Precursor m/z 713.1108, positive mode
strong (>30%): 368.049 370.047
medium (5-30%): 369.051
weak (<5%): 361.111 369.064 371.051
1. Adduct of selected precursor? [2M+Na]+
2. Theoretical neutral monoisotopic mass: 345.0604
3. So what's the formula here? C13H11ClF3N5O
4. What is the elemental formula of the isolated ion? C26H22Cl2F6N10NaO2+
5. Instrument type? Bruker timsTOF Pro 2
6. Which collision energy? 20 eV
7. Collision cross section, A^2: 264.0
